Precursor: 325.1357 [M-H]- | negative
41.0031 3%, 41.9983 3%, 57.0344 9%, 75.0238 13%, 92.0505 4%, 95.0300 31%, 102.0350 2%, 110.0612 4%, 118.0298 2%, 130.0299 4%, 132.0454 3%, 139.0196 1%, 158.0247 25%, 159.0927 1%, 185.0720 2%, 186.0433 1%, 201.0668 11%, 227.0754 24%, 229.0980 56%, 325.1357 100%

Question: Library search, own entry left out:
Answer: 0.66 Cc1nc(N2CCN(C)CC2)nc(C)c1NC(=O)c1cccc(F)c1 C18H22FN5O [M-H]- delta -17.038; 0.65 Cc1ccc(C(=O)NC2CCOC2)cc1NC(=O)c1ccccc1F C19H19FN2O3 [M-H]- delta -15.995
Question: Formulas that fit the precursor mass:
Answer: C19H19FN2O2 (-0.2 ppm), C10H21F2N6O2P (-0.6 ppm), C9H17F3N8O2 (+1.0 ppm), C15H28Cl2O3 (+4.4 ppm), C14H28ClO4P (+4.9 ppm); 22 CHNOPSFCl formulas within 5 ppm
Question: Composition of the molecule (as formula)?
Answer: C19H19FN2O2
Question: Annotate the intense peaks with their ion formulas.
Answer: 229.0980 C13H13N2O2-; 227.0754 C14H10FNO-; 201.0668 C11H9N2O2-; 158.0247 C9H4NO2-; 130.0299 C8H4NO-; 110.0612 C6H8NO-; 95.0300 C6H4F-; 75.0238 C6H3-
Question: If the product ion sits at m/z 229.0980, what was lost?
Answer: C6H5F
Question: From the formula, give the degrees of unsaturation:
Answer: 11
Question: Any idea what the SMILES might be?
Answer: O=C(Nc1ccc(CC(=O)N2CCCC2)cc1)c1cccc(F)c1
Question: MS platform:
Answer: Orbitrap ID-X, MSn scans merged into one pseudo-MS2
Question: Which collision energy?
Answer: stepped or merged NCE 20/40/45/60
